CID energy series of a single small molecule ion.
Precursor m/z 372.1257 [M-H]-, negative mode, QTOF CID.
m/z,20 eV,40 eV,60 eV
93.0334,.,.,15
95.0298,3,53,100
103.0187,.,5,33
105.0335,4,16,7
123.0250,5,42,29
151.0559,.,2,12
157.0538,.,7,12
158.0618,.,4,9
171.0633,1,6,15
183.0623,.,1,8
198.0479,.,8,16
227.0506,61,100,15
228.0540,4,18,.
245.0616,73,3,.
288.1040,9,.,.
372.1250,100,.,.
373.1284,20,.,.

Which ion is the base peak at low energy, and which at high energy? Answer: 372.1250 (C20H19FNO5-) and 95.0298 (C6H4F-), respectively.
Determine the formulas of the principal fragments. 171.0633 C12H8F-, 151.0559 C12H7-, 123.0250 C7H4FO-, 105.0335 C7H5O-, 103.0187 C7H3O-, 95.0298 C6H4F-, 93.0334 C6H5O-
Anyone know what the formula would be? C20H20FNO5
Structure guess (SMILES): O=C(O)CC1CN(C(=O)c2ccccc2OCc2ccc(F)cc2)CCO1
